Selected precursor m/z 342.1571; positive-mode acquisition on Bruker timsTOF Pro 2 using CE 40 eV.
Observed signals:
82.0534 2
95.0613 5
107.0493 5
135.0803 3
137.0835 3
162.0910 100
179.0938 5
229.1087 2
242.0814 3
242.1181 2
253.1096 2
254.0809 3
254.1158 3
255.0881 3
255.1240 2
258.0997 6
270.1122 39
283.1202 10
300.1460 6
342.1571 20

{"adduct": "[M+H]+", "formula": "C17H19N5O3", "precursor_ion": "C17H20N5O3+", "rdbe": "11", "groups": "amide; benzene ring; pyrimidine", "smiles": "CCCc1cc(Oc2ccc(OCC(=O)NC)cc2)n2ncnc2n1"}
